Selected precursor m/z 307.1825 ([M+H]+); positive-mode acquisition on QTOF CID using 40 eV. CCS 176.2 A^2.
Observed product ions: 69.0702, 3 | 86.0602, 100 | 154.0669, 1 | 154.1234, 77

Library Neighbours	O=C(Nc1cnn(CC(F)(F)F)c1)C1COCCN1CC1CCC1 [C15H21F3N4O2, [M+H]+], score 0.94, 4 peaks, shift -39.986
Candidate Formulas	C17H23FN2O2 (+2.8 ppm), C14H27FN2O2S (-8.2 ppm), C12H21F3N6 (-9.0 ppm), C15H31O2PS (-9.8 ppm); 19 CHNOPSFCl formulas within 10 ppm
Formula	C17H23FN2O2
Precursor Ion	C17H24FN2O2+
Fragments	154.1234 C9H16NO+; 86.0602 C4H8NO+
Smiles	Cc1ccc(NC(=O)C2COCCN2C2CCCC2)cc1F
